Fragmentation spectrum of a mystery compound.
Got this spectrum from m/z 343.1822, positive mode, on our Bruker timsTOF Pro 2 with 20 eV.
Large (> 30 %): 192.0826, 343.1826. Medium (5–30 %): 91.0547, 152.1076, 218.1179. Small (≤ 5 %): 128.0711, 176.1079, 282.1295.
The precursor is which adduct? [M+H]+. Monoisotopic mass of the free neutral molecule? 342.1744. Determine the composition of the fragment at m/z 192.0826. C11H11FNO+. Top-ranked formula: C20H23FN2O2. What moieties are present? amide; tertiary amine; benzene ring; morpholine; aryl fluoride. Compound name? 2-(4-benzylmorpholin-2-yl)-N-(5-fluoro-2-methylphenyl)acetamide. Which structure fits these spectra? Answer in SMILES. Cc1ccc(F)cc1NC(=O)CC1CN(Cc2ccccc2)CCO1.
